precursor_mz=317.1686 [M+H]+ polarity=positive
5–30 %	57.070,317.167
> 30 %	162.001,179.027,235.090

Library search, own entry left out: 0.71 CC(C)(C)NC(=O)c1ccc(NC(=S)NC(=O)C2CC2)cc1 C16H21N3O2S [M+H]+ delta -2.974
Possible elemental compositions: C18H24N2OS (+1.2 ppm), C10H20N8O4 (+1.8 ppm), C17H29ClOS (-4.6 ppm); 18 CHNOPSFCl formulas within 5 ppm
What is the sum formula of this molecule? C18H24N2OS
Assign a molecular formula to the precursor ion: C18H25N2OS+
Main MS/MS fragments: 235.090 C12H15N2OS+; 179.027 C8H7N2OS+; 162.001 C8H4NOS+
Are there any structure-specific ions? 57.070 = butyl cation
Which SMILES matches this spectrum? CCCCSc1nc2ccccc2c(=O)n1C1CCCCC1
MS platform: Orbitrap ID-X
Energy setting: stepped or merged NCE 20/30/60
